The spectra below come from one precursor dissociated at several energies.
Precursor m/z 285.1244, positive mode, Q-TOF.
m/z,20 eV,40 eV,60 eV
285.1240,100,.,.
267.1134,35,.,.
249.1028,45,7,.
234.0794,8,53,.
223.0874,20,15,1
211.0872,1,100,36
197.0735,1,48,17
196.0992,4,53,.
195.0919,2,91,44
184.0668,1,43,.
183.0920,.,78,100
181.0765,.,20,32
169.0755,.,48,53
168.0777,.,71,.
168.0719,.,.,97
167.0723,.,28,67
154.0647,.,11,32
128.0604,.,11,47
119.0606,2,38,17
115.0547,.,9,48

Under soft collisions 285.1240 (C16H17N2O3+) leads; under hard collisions 183.0920 (C12H11N2+) leads.
Which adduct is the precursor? [M+H]+
Formula: C16H16N2O3
Q: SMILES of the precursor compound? CC(=Cc1cccc(OCCC(=O)O)c1)c1cnccn1
